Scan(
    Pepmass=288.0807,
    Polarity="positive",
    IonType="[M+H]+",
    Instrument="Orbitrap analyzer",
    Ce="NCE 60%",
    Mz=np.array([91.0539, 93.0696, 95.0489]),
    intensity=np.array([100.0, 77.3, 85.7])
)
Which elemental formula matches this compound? C14H13N3O2S. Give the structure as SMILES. Cc1nsc2ncn(Cc3ccc(CO)cc3)c(=O)c12.
